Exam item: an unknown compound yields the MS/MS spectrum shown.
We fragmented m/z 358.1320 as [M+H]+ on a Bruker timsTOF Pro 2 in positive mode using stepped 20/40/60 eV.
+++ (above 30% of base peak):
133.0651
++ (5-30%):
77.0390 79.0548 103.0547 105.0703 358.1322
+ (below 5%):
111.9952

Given [M+H]+, one obtains M = 358.1320 - 1.0073 = 357.1247 Da.
Elemental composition C19H20ClN3O2 (+0.9 ppm, RDBE 11), picked from 72 formulas within 10 ppm.
Main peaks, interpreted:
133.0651 C9H9O+, loss of C10H12ClN3O
105.0703 C8H9+, loss of C11H12ClN3O2
103.0547 C8H7+, loss of C11H14ClN3O2
79.0548 C6H7+, loss of C13H14ClN3O2
77.0390 C6H5+, loss of C13H16ClN3O2; phenyl
Hence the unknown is c1cc(C(=O)N2CCN(C(=O)c3ccc(CC)cc3)CC2)ncc1Cl, corresponding to C19H20ClN3O2.
